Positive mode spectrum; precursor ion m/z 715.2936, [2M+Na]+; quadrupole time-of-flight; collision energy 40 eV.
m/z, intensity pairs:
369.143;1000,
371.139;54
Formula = C16H24F2N2O2S
